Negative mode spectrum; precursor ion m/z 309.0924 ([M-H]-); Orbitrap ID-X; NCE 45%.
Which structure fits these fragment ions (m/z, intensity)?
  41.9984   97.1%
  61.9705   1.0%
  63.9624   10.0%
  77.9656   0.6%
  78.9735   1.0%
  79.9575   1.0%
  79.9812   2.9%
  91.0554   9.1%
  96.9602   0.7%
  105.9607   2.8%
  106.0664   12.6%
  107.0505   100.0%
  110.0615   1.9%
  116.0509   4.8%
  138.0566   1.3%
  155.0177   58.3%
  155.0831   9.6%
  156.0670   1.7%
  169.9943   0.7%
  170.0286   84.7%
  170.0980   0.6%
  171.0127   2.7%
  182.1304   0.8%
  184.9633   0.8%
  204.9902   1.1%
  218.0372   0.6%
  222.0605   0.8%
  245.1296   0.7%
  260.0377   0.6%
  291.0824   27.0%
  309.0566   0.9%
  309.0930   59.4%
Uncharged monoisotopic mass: 310.0987. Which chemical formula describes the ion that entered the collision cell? C14H17N2O4S-. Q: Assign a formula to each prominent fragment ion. 170.0286 C7H8NO2S-; 155.0177 C7H7O2S-; 41.9984 CNO-. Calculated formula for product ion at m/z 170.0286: C7H8NO2S-. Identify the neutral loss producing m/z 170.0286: C7H9NO2. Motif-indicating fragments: 41.9984 = cyanate. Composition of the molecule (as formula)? C14H18N2O4S. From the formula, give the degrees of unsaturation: 7. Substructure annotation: amide; lactam; sulfonamide; benzene ring. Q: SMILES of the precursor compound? Cc1ccccc1S(=O)(=O)NC(=O)C1CCN(C)C(=O)C1.
